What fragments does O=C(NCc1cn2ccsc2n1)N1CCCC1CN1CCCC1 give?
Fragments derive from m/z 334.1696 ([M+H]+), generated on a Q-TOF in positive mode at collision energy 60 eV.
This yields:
72.0810;29 C4H10N+
84.0806;471 C5H10N+
110.0062;25
111.0015;243
123.0444;164
137.0173;1000 C6H5N2S+
Ion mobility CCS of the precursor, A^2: 180.7
